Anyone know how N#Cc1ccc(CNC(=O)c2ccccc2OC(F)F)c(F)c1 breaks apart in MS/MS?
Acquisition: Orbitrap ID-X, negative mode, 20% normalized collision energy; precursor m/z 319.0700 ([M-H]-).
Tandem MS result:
mz,intensity,formula
118.0301,7,C7H4NO-
127.0305,3,C8H3N2-
249.0679,27,C15H9N2O2-
269.0742,100,C15H10FN2O2-
